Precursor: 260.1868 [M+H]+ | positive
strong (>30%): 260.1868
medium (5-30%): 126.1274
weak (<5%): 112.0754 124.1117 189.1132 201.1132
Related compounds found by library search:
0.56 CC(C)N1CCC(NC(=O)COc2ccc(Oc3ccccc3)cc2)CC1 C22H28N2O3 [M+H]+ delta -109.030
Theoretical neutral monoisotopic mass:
259.1797
Which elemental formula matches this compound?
C14H21N5
Which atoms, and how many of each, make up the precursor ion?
C14H22N5+
Annotation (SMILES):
CCCN1CCC(CNc2nccc3[nH]cnc23)C1
Name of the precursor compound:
N-[(1-propylpyrrolidin-3-yl)methyl]-3H-imidazo[4,5-c]pyridin-4-amine
Which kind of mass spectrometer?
Orbitrap ID-X
Energy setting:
NCE 20
